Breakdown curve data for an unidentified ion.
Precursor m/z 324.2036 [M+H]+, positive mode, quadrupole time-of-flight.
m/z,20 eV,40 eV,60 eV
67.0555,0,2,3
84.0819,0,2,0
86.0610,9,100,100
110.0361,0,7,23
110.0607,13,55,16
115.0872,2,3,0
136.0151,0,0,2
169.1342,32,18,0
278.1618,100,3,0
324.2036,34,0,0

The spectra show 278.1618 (C13H20N5O2+) as the strongest signal at low energy, with 86.0610 (C4H8NO+) taking its place at high energy.
{"formula": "C15H25N5O3", "smiles": "O(CC)C(=O)c1ncn(C2CCN(C(=O)N(C)CC)CC2)c1N"}
